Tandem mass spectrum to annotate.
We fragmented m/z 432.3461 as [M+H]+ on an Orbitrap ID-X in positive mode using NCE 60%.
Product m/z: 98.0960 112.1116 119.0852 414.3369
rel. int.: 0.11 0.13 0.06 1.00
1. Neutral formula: C27H45NO3
2. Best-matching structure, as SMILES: C12CCC3C(CC4C3CC(O)C3CC(O)CCC34C)C1CN1CC(C)CCC1C2(C)O
3. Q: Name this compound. Peimine
4. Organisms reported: Fritillaria thunbergii, Fritillaria cirrhosa, Fritillaria ebeiensis and others
